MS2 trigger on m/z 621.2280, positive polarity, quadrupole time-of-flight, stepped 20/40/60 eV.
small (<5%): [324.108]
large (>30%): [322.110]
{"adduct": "[2M+Na]+", "neutral_mass": "299.1191", "formula": "C14H21NO4S", "precursor_ion": "C28H42N2NaO8S2+"}
